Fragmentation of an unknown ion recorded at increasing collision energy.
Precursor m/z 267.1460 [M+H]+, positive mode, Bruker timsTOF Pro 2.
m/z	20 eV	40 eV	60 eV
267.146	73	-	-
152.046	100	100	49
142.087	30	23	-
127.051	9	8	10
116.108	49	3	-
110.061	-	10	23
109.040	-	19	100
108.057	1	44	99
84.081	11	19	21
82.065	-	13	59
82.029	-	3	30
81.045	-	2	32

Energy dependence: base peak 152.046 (C6H6N3O2+) at low CE -> 109.040 (C5H5N2O+) at high CE.
Main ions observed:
152.046 C6H6N3O2+; 142.087 C7H12NO2+; 127.051 C5H7N2O2+; 116.108 C6H14NO+; 110.061 C6H8NO+; 109.040 C5H5N2O+; 108.057 C5H6N3+; 84.081 C5H10N+
What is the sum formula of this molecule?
C12H18N4O3
2D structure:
COc1nccc(NC(=O)N2CCCC(OC)C2)n1
Substance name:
3-methoxy-N-(2-methoxypyrimidin-4-yl)piperidine-1-carboxamide
